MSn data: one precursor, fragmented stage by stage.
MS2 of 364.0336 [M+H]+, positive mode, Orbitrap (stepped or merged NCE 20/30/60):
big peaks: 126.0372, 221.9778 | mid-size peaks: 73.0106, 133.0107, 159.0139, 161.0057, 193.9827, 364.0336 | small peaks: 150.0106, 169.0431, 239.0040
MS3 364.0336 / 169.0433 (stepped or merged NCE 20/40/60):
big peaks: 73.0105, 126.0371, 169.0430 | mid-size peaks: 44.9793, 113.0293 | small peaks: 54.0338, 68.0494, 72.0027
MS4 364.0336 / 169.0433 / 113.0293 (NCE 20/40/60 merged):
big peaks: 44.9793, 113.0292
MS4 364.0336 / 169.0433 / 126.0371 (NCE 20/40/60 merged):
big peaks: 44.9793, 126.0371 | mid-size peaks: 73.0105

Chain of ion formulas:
C16H15ClN3OS2+, minus C9H6ClNS gives C7H9N2OS+, minus C2H2NO gives C5H7NS+
C16H15ClN3OS2+, minus C9H6ClNS gives C7H9N2OS+, minus CHNO gives C6H8NS+
1. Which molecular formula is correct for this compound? C16H14ClN3OS2
2. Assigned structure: Cc1csc(CCNC(=O)c2sc(Cl)nc2-c2ccccc2)n1
